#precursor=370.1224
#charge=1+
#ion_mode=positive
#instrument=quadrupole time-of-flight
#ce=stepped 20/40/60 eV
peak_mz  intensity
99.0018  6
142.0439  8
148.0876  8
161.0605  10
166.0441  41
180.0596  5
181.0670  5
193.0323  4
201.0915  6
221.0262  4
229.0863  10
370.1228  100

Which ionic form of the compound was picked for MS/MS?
[M+H]+
Formula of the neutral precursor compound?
C19H19N3O3S
Fragment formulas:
166.0441 C7H8N3S+, 161.0605 C10H9O2+, 142.0439 C5H8N3S+
Candidate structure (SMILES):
C=CCn1c(SCc2cc(=O)oc3c(C)c(O)ccc23)nnc1C1CC1
